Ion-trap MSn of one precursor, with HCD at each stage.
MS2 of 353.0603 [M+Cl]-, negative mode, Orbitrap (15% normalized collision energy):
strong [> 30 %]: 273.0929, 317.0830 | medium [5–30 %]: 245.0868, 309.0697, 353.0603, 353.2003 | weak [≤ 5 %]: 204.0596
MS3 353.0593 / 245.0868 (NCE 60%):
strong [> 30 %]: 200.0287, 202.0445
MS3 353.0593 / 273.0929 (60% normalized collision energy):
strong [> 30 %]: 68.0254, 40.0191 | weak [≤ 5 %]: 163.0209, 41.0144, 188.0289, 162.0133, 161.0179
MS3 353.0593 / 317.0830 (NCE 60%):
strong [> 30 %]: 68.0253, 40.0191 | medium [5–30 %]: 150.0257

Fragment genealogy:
C13H14ClN6O2S-, minus CHClO2 gives C12H13N6S-
C13H14ClN6O2S-, minus ClH gives C13H13N6O2S-
{"formula": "C13H14N6O2S", "smiles": "CCc1cc2c(NCCn3cc(C(=O)O)nn3)ncnc2s1"}
